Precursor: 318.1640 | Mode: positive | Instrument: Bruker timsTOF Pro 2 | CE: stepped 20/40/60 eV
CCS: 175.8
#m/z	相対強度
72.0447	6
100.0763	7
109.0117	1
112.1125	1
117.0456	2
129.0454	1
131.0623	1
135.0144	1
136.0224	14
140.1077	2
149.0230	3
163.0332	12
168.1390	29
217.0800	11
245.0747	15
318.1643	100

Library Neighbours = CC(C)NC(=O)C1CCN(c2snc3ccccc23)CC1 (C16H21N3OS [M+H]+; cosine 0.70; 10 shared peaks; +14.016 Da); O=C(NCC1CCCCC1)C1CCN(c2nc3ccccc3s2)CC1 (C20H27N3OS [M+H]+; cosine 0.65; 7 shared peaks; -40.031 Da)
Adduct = [M+H]+
Candidate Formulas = C17H23N3OS (+1.7 ppm), C16H28ClNOS (-4.1 ppm), C14H21F2N3O3 (+5.1 ppm), C14H27N3OS2 (-8.9 ppm); 30 CHNOPSFCl formulas within 10 ppm
Formula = C17H23N3OS
Groups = amide, benzene ring, piperidine
Name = 1-(2,1-benzothiazol-3-yl)-N,N-diethylpiperidine-4-carboxamide
Smiles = CCN(CC)C(=O)C1CCN(c2snc3ccccc23)CC1
